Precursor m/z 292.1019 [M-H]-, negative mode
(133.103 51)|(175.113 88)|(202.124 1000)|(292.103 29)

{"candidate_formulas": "C15H19NO3S (+2.1 ppm), C11H18F2N3O2P (-4.4 ppm), C11H19NO8 (-6.4 ppm); 25 CHNOPSFCl formulas within 10 ppm", "formula": "C15H19NO3S", "rdbe": "7", "smiles": "CC(C)(C)c1ccc(C(=O)N2CSCC2C(=O)O)cc1", "instrument": "Bruker timsTOF Pro 2", "collision_energy": "stepped 20/40/60 eV", "ccs": "177.8"}
